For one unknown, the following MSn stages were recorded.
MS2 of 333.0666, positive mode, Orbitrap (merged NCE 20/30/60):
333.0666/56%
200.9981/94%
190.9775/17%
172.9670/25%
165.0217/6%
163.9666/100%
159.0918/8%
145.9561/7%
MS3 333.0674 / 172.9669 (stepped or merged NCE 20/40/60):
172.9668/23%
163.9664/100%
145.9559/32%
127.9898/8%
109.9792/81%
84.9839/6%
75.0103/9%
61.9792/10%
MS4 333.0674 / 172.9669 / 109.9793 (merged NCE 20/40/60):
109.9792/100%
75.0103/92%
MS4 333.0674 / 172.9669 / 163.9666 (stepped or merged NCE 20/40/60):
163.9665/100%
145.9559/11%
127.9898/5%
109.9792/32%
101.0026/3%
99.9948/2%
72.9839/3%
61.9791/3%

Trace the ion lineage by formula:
C16H15Cl2N4+, minus C10H12N2 gives C6H3Cl2N2+, minus CH2ClN gives C5HClN+
- What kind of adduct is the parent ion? [M+H]+
- Anyone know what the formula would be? C16H14Cl2N4
- Which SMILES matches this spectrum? Cc1nc2ccccc2n1C1CN(c2ncc(Cl)cc2Cl)C1
